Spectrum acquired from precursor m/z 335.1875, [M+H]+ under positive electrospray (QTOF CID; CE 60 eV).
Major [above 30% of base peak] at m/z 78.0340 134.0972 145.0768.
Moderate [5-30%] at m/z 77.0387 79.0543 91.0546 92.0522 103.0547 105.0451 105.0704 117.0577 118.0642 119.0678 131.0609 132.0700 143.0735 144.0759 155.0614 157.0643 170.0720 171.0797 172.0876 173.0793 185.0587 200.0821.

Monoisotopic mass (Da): 334.1794. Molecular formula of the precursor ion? C20H23N4O+. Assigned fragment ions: 172.0876 C10H10N3+, 155.0614 C10H7N2+, 134.0972 C9H12N+, 105.0704 C8H9+, 78.0340 C5H4N+. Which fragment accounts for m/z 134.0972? C9H12N+. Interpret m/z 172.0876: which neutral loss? C10H13NO. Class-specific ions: 77.0387 = phenyl. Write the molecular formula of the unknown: C20H22N4O. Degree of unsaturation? 12. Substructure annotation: amide, benzene ring, pyridine, pyrazole. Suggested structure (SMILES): CCc1c(C(=O)N(C)c2ccc(C)cc2C)cnn1-c1ccccn1.
